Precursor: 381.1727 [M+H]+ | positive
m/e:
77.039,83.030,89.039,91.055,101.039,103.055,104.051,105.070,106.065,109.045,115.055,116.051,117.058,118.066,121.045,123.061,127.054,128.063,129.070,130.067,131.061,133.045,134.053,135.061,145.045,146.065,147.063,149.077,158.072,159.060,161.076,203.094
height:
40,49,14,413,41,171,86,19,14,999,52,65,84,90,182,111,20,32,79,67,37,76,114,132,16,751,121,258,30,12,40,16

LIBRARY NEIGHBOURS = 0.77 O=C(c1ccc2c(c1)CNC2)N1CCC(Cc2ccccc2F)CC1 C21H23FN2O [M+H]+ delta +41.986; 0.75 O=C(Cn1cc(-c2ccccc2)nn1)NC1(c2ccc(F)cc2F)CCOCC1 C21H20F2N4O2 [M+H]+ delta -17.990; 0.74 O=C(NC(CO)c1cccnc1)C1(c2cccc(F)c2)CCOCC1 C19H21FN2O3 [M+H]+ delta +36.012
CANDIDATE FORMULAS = C21H21FN4O2 (+1.5 ppm), C21H30ClO2P (-4.7 ppm), C22H30Cl2O (-5.1 ppm); 97 CHNOPSFCl formulas within 10 ppm
FORMULA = C21H21FN4O2
PRECURSOR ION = C21H22FN4O2+
FRAGMENTS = 149.077 C10H10F+, 135.061 C9H8F+, 121.045 C8H6F+, 109.045 C7H6F+, 103.055 C8H7+
NAME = N-[4-(3-fluorophenyl)oxan-4-yl]-2-(4-phenyl-1H-1,2,3-triazol-1-yl)acetamide
SMILES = O=C(Cn1cc(-c2ccccc2)nn1)NC1(c2cccc(F)c2)CCOCC1
INSTRUMENT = Bruker timsTOF Pro 2
COLLISION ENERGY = 60 eV
CCS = 196.3
